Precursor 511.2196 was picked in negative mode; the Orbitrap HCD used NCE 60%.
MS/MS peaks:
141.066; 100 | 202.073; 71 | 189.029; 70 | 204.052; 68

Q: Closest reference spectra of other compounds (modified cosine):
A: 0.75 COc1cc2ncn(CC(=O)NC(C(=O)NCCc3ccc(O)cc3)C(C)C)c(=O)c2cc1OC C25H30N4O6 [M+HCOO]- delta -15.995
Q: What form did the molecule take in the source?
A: [M+HCOO]-
Q: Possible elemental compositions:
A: C21H35FO10 (-0.1 ppm), C25H30N4O5 (-0.5 ppm), C18H36F2O11 (-2.5 ppm); 92 CHNOPSFCl formulas within 5 ppm
Q: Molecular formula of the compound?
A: C25H30N4O5
Q: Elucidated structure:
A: COc1cc2ncn(CC(=O)NC(C(=O)NCCc3ccccc3)C(C)C)c(=O)c2cc1OC
